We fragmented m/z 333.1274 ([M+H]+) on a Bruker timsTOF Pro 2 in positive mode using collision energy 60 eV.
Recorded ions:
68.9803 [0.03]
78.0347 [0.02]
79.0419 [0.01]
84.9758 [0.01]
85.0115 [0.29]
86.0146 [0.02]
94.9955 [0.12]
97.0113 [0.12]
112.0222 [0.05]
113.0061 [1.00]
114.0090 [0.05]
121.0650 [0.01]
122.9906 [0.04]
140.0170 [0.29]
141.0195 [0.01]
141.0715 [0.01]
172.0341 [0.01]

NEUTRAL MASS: 332.1195
FORMULA: C17H20N2O3S
GROUPS: amide, methoxy, tertiary amine, benzene ring, morpholine, thiophene
SMILES: COc1cccc(C2CN(Cc3cc(C(N)=O)cs3)CCO2)c1
